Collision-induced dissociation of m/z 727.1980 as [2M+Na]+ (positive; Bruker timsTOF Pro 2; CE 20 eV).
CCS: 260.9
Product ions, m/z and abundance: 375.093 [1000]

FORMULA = C17H15F3N2O3
FRAGMENTS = 375.093 C17H15F3N2NaO3+
